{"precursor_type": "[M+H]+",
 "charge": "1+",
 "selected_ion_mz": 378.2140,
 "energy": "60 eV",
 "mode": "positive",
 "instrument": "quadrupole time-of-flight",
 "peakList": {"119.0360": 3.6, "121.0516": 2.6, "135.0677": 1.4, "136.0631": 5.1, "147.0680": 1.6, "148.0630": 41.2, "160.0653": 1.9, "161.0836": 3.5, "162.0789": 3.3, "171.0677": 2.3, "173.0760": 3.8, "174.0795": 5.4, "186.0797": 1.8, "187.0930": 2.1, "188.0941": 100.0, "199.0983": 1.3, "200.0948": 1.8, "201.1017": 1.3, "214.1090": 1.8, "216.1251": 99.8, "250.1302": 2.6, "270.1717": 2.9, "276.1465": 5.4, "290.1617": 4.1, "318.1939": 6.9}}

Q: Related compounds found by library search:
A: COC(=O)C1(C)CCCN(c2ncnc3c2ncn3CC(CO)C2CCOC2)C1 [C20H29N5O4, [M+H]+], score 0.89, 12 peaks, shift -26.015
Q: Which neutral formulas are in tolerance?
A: C18H27N5O4 (+1.1 ppm), C18H27F4N3O (-6.1 ppm), C10H28FN7O7 (+8.7 ppm); 39 CHNOPSFCl formulas within 10 ppm
Q: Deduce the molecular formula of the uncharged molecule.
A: C18H27N5O4
Q: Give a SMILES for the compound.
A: COC(=O)C1(C)CCCN(c2ncnc3c2ncn3CC(C)(CO)CO)C1
